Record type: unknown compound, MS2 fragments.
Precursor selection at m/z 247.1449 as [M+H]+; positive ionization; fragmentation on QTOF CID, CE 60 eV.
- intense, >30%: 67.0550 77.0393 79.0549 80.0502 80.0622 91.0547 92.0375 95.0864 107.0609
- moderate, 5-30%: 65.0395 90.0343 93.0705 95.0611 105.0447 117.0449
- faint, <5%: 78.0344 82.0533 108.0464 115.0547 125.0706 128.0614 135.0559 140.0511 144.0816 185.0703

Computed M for [M+H]+: 247.1449 - 1.0073 = 246.1376
There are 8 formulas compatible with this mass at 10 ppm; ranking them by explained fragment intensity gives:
C14H18N2O2 +3.2 ppm, 99%
C7H15FN8O +9.5 ppm, 93%
C7H18N8S +0.4 ppm, 91%
The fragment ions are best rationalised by C14H18N2O2 (delta +3.2 ppm, RDBE 7).
Sub-formulas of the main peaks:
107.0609 C6H7N2+, loss of C8H12O2
95.0864 C7H11+, loss of C7H8N2O2
91.0547 C7H7+, loss of C7H12N2O2
80.0502 C5H6N+, loss of C9H13NO2
79.0549 C6H7+, loss of C8H12N2O2
77.0393 C6H5+, loss of C8H14N2O2
67.0550 C5H7+, loss of C9H12N2O2
Fragmentation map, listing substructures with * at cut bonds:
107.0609 *Nc1ccc(C)nc1*
95.0864 *C1(CC=C)CCC1
67.0550 *CC1(*)CCC1
Candidate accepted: C=CCC1(C(=O)Nc2ccc(C)nc2O)CCC1, C14H18N2O2.
